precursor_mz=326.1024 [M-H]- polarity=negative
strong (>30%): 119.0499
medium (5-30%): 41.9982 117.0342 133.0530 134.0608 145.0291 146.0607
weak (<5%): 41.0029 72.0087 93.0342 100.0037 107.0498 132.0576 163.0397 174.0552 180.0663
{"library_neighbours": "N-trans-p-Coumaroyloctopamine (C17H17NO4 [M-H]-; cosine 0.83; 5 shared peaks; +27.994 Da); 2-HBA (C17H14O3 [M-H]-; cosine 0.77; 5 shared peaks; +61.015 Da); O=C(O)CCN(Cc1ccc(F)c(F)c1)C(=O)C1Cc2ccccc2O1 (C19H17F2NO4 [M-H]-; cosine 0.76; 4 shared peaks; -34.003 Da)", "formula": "C18H17NO5", "diagnostic_ions": "41.9982 = cyanate", "class": "Carboxylic acids and derivatives / Amino acids, peptides, and analogues", "smiles": "O=C(C=Cc1ccc(O)cc1)NC(Cc1ccc(O)cc1)C(=O)O", "name": "(2S)-3-(4-hydroxyphenyl)-2-[3-(4-hydroxyphenyl)prop-2-enamido]propanoic acid", "instrument": "Orbitrap ID-X", "collision_energy": "NCE 60%"}
